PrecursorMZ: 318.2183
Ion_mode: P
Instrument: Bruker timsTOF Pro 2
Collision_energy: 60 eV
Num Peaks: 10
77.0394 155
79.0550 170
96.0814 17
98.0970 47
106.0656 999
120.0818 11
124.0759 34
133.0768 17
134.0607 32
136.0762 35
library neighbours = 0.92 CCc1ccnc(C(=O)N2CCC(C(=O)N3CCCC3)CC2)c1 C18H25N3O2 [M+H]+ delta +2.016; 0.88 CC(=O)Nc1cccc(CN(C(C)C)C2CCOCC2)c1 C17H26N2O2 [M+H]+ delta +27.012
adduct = [M+H]+
formula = C18H27N3O2
fragments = 106.0656 C7H8N+, 79.0550 C6H7+, 77.0394 C6H5+
rdbe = 7
name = N-{[1-(4-ethylpyridine-2-carbonyl)piperidin-3-yl]methyl}butanamide
smiles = CCCC(=O)NCC1CCCN(C(=O)c2cc(CC)ccn2)C1
